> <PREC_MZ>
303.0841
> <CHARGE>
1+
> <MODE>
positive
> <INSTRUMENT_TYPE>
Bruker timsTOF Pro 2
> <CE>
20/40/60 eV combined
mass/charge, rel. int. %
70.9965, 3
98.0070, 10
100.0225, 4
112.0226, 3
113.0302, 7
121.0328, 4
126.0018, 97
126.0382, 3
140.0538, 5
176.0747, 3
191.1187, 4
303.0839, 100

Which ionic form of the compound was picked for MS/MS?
[M+H]+
Mass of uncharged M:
302.0759
Assign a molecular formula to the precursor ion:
C12H19N2O3S2+
What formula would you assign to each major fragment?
126.0018 C5H4NOS+, 121.0328 C4H9O2S+, 113.0302 C5H7NS+, 100.0225 C4H6NS+, 98.0070 C4H4NS+
Annotation, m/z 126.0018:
C5H4NOS+
Neutral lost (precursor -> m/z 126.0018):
C7H15NO2S
Formula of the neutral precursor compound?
C12H18N2O3S2
Ring/double-bond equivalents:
5
Anyone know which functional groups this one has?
amide, sulfone, thiazole
Which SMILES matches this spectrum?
Cc1ncsc1C(=O)N(C(C)CS(C)(=O)=O)C1CC1
Identify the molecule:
N-cyclopropyl-N-(1-methanesulfonylpropan-2-yl)-4-methyl-1,3-thiazole-5-carboxamide
